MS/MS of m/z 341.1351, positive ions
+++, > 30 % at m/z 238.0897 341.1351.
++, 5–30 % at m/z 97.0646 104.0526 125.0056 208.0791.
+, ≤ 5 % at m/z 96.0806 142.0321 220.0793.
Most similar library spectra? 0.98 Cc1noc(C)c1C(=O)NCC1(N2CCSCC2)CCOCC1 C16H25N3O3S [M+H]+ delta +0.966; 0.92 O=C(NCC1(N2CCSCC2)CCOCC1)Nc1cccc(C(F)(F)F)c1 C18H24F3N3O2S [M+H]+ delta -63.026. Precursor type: [M+H]+. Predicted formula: C16H24N2O2S2. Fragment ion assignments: 238.0897 C12H16NO2S+, 104.0526 C4H10NS+, 97.0646 C6H9O+. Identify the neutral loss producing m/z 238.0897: C4H9NS. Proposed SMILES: Cc1csc(C(=O)NCC2(N3CCSCC3)CCOCC2)c1. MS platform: Orbitrap ID-X. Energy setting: NCE 20%.
